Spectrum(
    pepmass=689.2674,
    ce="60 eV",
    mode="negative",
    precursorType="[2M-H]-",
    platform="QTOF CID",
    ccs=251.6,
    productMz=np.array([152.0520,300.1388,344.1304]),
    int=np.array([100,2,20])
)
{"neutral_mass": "345.1376", "formula": "C19H20FNO4", "smiles": "COc1cccc(C(C)(CC(=O)O)NC(=O)c2cccc(F)c2C)c1", "name": "3-[(3-fluoro-2-methylphenyl)formamido]-3-(3-methoxyphenyl)butanoic acid"}
